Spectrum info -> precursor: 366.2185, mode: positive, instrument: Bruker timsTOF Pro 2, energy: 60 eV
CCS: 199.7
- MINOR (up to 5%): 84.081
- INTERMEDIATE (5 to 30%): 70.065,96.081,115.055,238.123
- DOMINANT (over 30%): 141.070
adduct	[M+H]+
neutral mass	365.2103
fragments	238.123 C16H16NO+; 141.070 C11H9+; 96.081 C6H10N+; 70.065 C4H8N+
formula	C22H27N3O2
rdbe	11
groups	amide, tertiary amine, benzene ring, piperidine
smiles	O=C(Cc1ccc2ccccc2c1)NC1CCN(CC(=O)NC2CC2)CC1
name	N-cyclopropyl-2-{4-[2-(naphthalen-2-yl)acetamido]piperidin-1-yl}acetamide
